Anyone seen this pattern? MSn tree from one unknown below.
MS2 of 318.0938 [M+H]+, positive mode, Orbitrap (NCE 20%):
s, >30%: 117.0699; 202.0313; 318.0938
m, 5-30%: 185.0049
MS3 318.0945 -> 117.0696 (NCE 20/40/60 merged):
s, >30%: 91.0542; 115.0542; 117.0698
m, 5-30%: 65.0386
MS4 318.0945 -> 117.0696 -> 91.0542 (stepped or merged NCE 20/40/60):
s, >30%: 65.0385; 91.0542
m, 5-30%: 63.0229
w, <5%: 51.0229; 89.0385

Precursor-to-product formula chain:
C17H14F2NO3+ -(C8H5F2NO3)-> C9H9+ -(C2H2)-> C7H7+
{"formula": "C17H13F2NO3", "smiles": "O=C(NC1Cc2ccccc2C1)c1ccc2c(c1)OC(F)(F)O2"}
